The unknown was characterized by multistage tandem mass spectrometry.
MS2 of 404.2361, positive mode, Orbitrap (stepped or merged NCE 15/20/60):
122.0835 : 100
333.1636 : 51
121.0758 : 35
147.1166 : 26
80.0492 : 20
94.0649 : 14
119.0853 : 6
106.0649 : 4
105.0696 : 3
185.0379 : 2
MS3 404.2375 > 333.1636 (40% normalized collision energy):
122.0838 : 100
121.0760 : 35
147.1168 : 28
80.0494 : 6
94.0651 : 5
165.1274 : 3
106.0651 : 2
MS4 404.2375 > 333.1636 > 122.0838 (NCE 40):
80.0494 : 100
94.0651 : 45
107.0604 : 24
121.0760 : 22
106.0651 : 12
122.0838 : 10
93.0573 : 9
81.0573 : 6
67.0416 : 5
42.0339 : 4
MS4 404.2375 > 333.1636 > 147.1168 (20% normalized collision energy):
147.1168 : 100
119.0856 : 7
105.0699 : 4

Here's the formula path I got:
C22H34N3O2S+ -(C4H9N)-> C18H25N2O2S+ -(C11H15O2S)-> C7H10N2+
C22H34N3O2S+ -(C4H9N)-> C18H25N2O2S+ -(C7H10N2O2S)-> C11H15+
adduct	[M+H]+
formula	C22H33N3O2S
smiles	Cc1c(C)c(C)c(S(=O)(=O)NCC(c2cccn2C)N2CCCC2)c(C)c1C
